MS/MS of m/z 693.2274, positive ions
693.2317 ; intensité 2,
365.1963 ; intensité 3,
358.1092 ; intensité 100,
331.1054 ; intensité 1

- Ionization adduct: [2M+Na]+
- Mass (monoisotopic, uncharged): 335.1194
- Formula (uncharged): C15H15F2N5O2
- How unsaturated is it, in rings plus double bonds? 10
- Which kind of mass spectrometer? Bruker timsTOF Pro 2
- CE: 20 eV
- Collision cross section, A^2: 250.2
